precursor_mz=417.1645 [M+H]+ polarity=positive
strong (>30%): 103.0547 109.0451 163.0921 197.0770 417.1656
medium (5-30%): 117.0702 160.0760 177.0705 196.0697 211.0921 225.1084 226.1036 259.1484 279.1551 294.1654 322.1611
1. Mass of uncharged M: 416.1570
2. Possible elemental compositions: C22H25FN2O3S (+0.6 ppm), C16H26FN6O2PS (+3.0 ppm), C16H34Cl2N4S2 (-7.1 ppm); 169 CHNOPSFCl formulas within 10 ppm
3. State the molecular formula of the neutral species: C22H25FN2O3S
4. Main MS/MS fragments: 322.1611 C21H21FNO+, 226.1036 C15H13FN+, 177.0705 C11H10FO+, 163.0921 C11H12F+, 160.0760 C10H10NO+, 117.0702 C9H9+, 109.0451 C7H6F+, 103.0547 C8H7+
5. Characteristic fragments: 109.0451 = fluorobenzyl
6. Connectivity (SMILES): CNS(=O)(=O)c1cccc2c1CCN(C(=O)C1(c3ccccc3F)CCCC1)C2
7. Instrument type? Bruker timsTOF Pro 2
8. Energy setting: 40 eV
9. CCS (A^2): 192.1
